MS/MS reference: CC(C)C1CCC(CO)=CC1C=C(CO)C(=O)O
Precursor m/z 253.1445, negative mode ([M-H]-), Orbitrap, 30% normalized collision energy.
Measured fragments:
121.0656 3
151.1126 5
173.1331 100
191.1437 3
223.1330 3
253.1435 9
